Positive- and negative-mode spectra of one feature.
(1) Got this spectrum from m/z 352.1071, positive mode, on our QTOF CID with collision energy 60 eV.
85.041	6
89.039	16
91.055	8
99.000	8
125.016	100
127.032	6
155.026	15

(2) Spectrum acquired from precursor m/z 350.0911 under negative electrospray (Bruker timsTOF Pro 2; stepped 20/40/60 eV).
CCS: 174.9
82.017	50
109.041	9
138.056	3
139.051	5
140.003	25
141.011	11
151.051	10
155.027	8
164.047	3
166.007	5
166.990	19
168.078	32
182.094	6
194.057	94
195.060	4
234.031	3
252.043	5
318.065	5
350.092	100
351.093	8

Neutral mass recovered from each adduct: 351.0998 from 352.1071 as [M+H]+, 351.0984 from 350.0911 as [M-H]-.
Formula: C16H18ClN3O4
Fragments: from the [M+H]+ precursor, 155.026 C8H8ClO+, 125.016 C7H6Cl+, 99.000 C5H4Cl+, 91.055 C7H7+, 89.039 C7H5+
Smiles: COc1cccc(Cl)c1CC(=O)NC1COCC1Oc1cn[nH]c1
